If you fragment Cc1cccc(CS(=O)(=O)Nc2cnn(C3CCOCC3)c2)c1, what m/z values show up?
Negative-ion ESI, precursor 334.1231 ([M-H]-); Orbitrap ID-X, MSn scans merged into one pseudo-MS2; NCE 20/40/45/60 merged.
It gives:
+++ (>30%): 63.9620 [O2S-]	334.1222 [C16H20N3O3S-]
++ (5-30%): 61.9702 [NOS-]	228.0448 [C8H10N3O3S-]	229.0523 [C8H11N3O3S-]
+ (<5%): 79.9569 [O3S-]
